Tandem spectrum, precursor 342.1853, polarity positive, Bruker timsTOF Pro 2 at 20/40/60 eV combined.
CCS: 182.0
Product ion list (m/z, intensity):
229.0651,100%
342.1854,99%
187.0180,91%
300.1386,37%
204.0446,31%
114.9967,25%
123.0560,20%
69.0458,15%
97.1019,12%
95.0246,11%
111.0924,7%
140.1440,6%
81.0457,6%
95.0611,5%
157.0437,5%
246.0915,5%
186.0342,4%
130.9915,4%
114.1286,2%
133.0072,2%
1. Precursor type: [M+H]+
2. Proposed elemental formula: C16H27N3O3S
3. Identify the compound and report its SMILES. CC1CCCCC1NC(=O)C(C)S(=O)(=O)c1nccn1C(C)C
